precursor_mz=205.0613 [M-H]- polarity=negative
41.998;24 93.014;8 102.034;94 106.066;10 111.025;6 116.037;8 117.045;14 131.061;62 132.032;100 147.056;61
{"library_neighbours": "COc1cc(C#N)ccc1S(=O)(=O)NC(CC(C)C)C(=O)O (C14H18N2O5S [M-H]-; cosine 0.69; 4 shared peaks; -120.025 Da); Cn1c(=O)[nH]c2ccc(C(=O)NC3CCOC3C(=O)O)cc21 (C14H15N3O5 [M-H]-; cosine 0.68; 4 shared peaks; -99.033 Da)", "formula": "C10H10N2O3", "fragments": "147.056 C8H7N2O-; 132.032 C7H4N2O-; 131.061 C8H7N2-; 117.045 C7H5N2-; 41.998 CNO-", "smiles": "Cn1c(=O)n(CC(=O)O)c2ccccc21", "instrument": "Orbitrap ID-X", "collision_energy": "NCE 60%"}
